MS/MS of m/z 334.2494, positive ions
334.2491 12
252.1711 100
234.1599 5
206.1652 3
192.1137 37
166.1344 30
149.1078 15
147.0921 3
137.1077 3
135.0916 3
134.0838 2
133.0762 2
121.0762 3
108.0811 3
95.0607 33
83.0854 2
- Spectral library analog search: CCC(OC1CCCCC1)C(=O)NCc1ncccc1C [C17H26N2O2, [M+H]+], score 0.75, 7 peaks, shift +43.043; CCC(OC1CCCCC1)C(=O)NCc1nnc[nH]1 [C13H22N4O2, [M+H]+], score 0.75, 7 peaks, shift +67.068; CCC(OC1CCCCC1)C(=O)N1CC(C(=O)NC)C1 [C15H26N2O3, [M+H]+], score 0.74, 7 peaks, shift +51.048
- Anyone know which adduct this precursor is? [M+H]+
- Which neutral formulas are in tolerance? C19H31N3O2 (+1.5 ppm), C12H28FN9O (+6.1 ppm), C17H30F3N3 (+8.8 ppm); 11 CHNOPSFCl formulas within 10 ppm
- From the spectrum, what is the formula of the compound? C19H31N3O2
- Write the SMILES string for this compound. CCC(OC1CCCCC1)C(=O)N1CCC(Cc2cnn(C)c2)C1
- Compound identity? 2-(cyclohexyloxy)-1-{3-[(1-methyl-1H-pyrazol-4-yl)methyl]pyrrolidin-1-yl}butan-1-one
- MS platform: Bruker timsTOF Pro 2
- Collision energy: stepped 20/40/60 eV
- CCS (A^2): 179.1
